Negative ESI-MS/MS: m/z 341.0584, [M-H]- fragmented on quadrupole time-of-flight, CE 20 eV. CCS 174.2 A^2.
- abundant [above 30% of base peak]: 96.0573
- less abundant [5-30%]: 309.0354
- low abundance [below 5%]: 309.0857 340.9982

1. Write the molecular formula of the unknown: C14H16Cl2N4O2
2. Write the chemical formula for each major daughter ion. 96.0573 C4H6N3-
3. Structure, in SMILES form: O=C(OC)C(c1ccc(Cl)c(Cl)c1)N(C)Cc1ncnn1C
